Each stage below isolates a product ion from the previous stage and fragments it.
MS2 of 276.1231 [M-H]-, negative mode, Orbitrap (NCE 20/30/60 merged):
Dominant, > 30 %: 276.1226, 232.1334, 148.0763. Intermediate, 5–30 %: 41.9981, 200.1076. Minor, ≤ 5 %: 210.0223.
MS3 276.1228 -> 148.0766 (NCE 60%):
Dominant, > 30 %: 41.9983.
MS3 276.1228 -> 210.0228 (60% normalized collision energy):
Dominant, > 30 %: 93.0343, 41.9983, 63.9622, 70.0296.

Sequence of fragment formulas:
C15H18NO4- -(C6H8O3)-> C9H10NO-
1. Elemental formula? C15H19NO4
2. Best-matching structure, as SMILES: CCc1ccccc1C(=O)N1CCC(OC)(C(=O)O)C1
